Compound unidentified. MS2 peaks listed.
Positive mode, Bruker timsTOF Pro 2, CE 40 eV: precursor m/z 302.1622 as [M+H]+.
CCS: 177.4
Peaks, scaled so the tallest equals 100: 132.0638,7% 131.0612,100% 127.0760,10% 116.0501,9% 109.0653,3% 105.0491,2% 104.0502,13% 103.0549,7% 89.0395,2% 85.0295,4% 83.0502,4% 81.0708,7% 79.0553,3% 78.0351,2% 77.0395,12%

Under [M+H]+, neutral M equals 302.1622 - 1.0073 = 301.1549 Da.
Mass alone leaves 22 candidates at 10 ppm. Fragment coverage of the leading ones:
C12H20FN5O3 -0.3 ppm, 27%
C13H24N3O3P -2.0 ppm, 28%
C15H19N5O2 +3.5 ppm, 84%
C10H17F2N9 -8.5 ppm, 77%
C20H19N3 -9.9 ppm, 77%
The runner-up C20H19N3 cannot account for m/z 127.0760, which C15H19N5O2 explains as C7H11O2+.
Fragment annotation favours C15H19N5O2, with a +3.5 ppm error and RDBE of 9.
Breaking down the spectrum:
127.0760 C7H11O2+, loss of C8H9N5
116.0501 C8H6N+, loss of C7H14N4O2
104.0502 C7H6N+, loss of C8H14N4O2
85.0295 C4H5O2+, loss of C11H15N5
83.0502 C5H7O+, loss of C10H13N5O
81.0708 C6H9+, loss of C9H11N5O2
77.0395 C6H5+, loss of C9H15N5O2; phenyl
Which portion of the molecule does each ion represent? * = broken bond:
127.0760 *C(=O)CC1CCCOC1
104.0502 *NCc1ccc(*)cc1
83.0502 *C1CCCOC1
77.0395 *c1ccc(*)cc1
The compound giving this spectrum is 2-(oxan-3-yl)-N-{[4-(1H-1,2,3,4-tetrazol-5-yl)phenyl]methyl}acetamide, C15H19N5O2, SMILES O=C(CC1CCCOC1)NCc1ccc(-c2nnn[nH]2)cc1.
Note: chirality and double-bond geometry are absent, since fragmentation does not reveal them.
